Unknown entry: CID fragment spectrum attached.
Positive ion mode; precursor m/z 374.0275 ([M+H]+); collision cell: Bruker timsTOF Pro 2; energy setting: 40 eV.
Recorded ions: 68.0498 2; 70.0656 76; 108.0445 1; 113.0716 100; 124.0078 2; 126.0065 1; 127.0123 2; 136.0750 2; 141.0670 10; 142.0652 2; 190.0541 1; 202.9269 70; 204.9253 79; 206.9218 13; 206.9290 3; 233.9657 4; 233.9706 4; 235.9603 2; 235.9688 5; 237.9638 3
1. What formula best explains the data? C14H17BrClN3O2
2. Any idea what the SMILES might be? CN(Cc1cc(Br)ccc1Cl)C(=O)C1CCCN1C(N)=O
